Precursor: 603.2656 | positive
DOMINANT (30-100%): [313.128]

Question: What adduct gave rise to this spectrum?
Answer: [2M+Na]+
Question: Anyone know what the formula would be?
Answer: C14H18N4O3
Question: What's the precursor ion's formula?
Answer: C28H36N8NaO6+
Question: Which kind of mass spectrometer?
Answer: Bruker timsTOF Pro 2
Question: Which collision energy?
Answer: 40 eV
Question: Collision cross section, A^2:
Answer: 241.5
